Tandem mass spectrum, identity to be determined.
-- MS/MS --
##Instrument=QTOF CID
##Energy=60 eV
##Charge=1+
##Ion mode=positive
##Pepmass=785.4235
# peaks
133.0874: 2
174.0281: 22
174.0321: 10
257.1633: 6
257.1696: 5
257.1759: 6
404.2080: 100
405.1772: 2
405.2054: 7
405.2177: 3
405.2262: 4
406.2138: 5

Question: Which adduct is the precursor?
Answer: [2M+Na]+
Question: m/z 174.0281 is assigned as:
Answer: C6H5N3NaO2+
Question: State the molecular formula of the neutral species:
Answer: C21H27N5O2
Question: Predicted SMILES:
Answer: COc1nccc(NC(=O)N2CCC3(CCN(Cc4ccccc4)CC3)C2)n1
